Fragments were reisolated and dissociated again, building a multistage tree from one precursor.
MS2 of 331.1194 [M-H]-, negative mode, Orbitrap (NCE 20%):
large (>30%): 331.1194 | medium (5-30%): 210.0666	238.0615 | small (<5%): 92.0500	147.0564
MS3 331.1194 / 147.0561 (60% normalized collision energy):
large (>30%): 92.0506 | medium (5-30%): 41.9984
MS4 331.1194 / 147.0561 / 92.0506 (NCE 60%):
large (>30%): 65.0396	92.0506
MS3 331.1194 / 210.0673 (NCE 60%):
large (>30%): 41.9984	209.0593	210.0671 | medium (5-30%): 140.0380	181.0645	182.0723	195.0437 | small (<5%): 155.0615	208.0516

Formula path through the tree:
C19H15N4O2-, minus C7H7NO gives C12H8N3O-
Question: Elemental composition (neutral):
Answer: C19H16N4O2
Question: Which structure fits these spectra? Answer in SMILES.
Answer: Cc1ccc2ncc3c(=O)n(CC(=O)Nc4ccccc4)[nH]c3c2c1
Question: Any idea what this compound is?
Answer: 2-{8-METHYL-3-OXO-2H,3H,5H-PYRAZOLO[4,3-C]QUINOLIN-2-YL}-N-PHENYLACETAMIDE
